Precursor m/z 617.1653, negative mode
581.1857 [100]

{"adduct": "[M+Cl]-", "formula": "C27H34O14", "smiles": "Oc1cc(OC2OC(CO)C(O)C(O)C2OC2OC(C)C(O)C(O)C2O)cc(O)c1C(=O)CCc1ccc(O)cc1", "name": "naringin dihydrochalcone", "instrument": "Orbitrap ID-X", "collision_energy": "15% (normalized)"}
